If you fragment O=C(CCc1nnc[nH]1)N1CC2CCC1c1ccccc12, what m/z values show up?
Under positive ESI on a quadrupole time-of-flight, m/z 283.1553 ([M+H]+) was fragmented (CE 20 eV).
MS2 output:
96.0563 3; 124.0512 29; 143.0861 57; 160.1127 29; 283.1560 100
